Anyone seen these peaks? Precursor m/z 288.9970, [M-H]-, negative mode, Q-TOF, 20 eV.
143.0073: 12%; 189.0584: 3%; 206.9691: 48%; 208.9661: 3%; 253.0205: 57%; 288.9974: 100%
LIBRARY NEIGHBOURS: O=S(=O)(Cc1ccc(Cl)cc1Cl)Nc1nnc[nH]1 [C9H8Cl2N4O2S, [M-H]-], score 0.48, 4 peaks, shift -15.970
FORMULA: C9H8ClFN4O2S
NAME: 2-chloro-4-fluoro-5-methyl-N-(4H-1,2,4-triazol-3-yl)benzene-1-sulfonamide
SMILES: Cc1cc(S(=O)(=O)Nc2nnc[nH]2)c(Cl)cc1F
